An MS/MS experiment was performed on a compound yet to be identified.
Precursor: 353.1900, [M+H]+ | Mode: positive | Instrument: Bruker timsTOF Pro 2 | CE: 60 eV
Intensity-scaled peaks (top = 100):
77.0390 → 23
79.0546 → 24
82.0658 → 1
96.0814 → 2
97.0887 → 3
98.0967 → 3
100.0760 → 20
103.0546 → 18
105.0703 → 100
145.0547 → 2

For [M+H]+ the neutral molecule weighs 353.1900 - 1.0073 = 352.1827.
Formula: C18H28N2O3S, +1.9 ppm, RDBE 6 (one of 46 candidates at 10 ppm).
Breaking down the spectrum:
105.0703 C8H9+, loss of C10H20N2O3S
103.0546 C8H7+, loss of C10H22N2O3S
100.0760 C5H10NO+, loss of C13H19NO2S; methylene-morpholinium
79.0546 C6H7+, loss of C12H22N2O3S
77.0390 C6H5+, loss of C12H24N2O3S; phenyl
Annotation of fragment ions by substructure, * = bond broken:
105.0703 *c1cc(C)ccc1C
103.0546 *c1cc(C)ccc1C
100.0760 *CN1CCOCC1
Result: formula C18H28N2O3S, SMILES C1CC(CN2CCOCC2)CCN1S(=O)(=O)c1cc(C)ccc1C
